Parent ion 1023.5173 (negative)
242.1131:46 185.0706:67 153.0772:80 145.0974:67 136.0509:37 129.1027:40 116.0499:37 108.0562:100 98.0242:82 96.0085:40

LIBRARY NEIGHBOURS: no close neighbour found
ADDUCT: [M-H]-
FORMULA: C50H68N14O10
CLASS: Amino acids, peptides, and analogues
SMILES: CCCCC(NC(C)=O)C(=O)NC1CC(=O)NCCCCC(C(=O)O)NC(=O)C(Cc2c[nH]c3ccccc23)NC(=O)C(CCCN=C(N)N)NC(=O)C(Cc2ccccc2)NC(=O)C(Cc2cnc[nH]2)NC1=O
NAME: Bremelanotide
INSTRUMENT: Orbitrap ID-X
COLLISION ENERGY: 60% (normalized)
